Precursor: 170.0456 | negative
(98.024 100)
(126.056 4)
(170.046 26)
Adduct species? [M-H]-
Formula: C7H9NO4
Fragment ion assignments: 126.056 C6H8NO2-; 98.024 C4H4NO2-
Propose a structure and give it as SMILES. CC(C(=O)O)N1C(=O)CCC1=O
Which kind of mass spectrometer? Orbitrap ID-X
Collision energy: NCE 20
